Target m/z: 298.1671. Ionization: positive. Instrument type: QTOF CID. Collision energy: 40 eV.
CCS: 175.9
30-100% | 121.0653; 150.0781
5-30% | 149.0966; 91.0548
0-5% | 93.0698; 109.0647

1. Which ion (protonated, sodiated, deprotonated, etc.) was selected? [M+H]+
2. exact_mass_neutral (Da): 297.1590
3. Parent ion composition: C16H20N5O+
4. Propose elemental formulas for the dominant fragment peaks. 150.0781 C6H8N5+, 149.0966 C10H13O+, 121.0653 C8H9O+, 91.0548 C7H7+
5. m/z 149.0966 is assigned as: C10H13O+
6. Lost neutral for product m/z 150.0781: C10H12O
7. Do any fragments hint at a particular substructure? 91.0548 = benzyl/tropylium
8. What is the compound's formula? C16H19N5O
9. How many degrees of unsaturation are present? 10
10. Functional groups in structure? methoxy, aniline nitrogen, benzene ring
11. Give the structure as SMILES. CCC(Nc1ccc2nnc(C)n2n1)c1ccc(OC)cc1
